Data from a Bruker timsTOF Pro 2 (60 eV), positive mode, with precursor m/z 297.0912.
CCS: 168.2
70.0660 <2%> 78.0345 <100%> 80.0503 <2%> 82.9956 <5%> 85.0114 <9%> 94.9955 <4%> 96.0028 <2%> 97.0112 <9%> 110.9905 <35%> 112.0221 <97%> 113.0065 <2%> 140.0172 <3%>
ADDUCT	[M+H]+
CANDIDATE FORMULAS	C13H22ClFS2 (+1.3 ppm), C15H18Cl2N2 (-2.6 ppm), C13H16N2O4S (+2.9 ppm), C19H11F3 (+8.9 ppm); 47 CHNOPSFCl formulas within 10 ppm
FORMULA	C13H16N2O4S
FRAGMENTS	112.0221 C5H6NS+, 110.9905 C5H3OS+, 78.0345 C5H4N+
SMILES	N(Cc1ccc(C(=O)N2CCCC2C(=O)O)s1)C(C)=O
NAME	(2R)-1-[5-(acetamidomethyl)thiophene-2-carbonyl]pyrrolidine-2-carboxylic acid
